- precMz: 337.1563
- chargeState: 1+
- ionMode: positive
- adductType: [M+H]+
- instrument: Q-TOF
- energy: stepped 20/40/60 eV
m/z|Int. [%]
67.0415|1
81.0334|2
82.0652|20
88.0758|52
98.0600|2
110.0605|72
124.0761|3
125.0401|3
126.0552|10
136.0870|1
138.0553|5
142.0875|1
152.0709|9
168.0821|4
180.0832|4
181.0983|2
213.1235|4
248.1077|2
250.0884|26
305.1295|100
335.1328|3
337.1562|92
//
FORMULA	C17H21FN2O4
SMILES	C1CN(C(=O)C2CC(=O)N(CCOC)C2)Cc2cccc(F)c2O1
NAME	4-(9-fluoro-2,3,4,5-tetrahydro-1,4-benzoxazepine-4-carbonyl)-1-(2-methoxyethyl)pyrrolidin-2-one
